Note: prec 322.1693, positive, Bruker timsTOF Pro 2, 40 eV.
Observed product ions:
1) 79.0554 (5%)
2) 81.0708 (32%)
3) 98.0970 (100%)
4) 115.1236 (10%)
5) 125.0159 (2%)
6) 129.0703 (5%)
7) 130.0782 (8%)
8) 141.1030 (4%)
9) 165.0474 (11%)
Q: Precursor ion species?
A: [M+H]+
Q: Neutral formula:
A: C17H24ClN3O
Q: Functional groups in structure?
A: primary amine, urea, benzene ring, aryl chloride
Q: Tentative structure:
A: NC1CCCCC1NC(=O)NC1CC(c2ccc(Cl)cc2)C1
Q: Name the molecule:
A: 1-[(1RS,2RS)-2-aminocyclohexyl]-3-[(1r,3r)-3-(4-chlorophenyl)cyclobutyl]urea
